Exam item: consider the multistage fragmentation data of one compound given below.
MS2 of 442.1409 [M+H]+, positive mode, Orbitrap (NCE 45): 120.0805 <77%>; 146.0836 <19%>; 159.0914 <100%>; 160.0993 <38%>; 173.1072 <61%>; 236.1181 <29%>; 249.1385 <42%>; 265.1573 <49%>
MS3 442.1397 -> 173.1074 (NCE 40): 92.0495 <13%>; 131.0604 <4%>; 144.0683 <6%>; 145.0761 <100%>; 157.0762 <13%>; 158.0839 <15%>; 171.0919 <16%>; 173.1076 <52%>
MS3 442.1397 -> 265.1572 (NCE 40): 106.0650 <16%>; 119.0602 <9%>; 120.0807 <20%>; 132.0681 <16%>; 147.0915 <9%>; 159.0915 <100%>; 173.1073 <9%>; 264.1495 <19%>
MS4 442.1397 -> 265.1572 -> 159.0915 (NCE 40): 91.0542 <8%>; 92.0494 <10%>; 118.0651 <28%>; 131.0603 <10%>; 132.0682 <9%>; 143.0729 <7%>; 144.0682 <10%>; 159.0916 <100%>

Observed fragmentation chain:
C23H22F2N3O2S+ -(C12H9F2NO2S)-> C11H13N2+
C23H22F2N3O2S+ -(C6H3F2O2S)-> C17H19N3+ -(C7H8N)-> C10H11N2+
Deduce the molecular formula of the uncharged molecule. C23H21F2N3O2S. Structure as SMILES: CCn1c(CCc2ccccc2NS(=O)(=O)c2cc(F)ccc2F)nc2ccccc21. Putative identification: N-{2-[2-(1-ETHYL-1H-1,3-BENZODIAZOL-2-YL)ETHYL]PHENYL}-2,5-DIFLUOROBENZENE-1-SULFONAMIDE.
